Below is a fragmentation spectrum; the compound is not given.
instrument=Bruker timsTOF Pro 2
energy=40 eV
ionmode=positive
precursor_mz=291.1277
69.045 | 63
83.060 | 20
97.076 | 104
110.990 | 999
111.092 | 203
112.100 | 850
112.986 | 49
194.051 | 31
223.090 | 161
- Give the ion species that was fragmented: [M+H]+
- State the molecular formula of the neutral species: C14H18N4OS
- SMILES: c1csc(C(=O)N2CCN(CC)C(c3ncc[nH]3)C2)c1
